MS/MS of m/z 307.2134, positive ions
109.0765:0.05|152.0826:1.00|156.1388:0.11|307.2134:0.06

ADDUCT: [M+H]+
NEUTRAL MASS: 306.2056
FORMULA: C16H26N4O2
FRAGMENTS: 156.1388 C9H18NO+; 152.0826 C7H10N3O+; 109.0765 C6H9N2+
NAME: 6-cyclobutyl-N-[(1-ethyl-1H-imidazol-2-yl)methyl]-1,4-oxazepane-4-carboxamide
SMILES: CCn1ccnc1CNC(=O)N1CCOCC(C2CCC2)C1
INSTRUMENT: Bruker timsTOF Pro 2
COLLISION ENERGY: 20 eV
CCS: 175.9
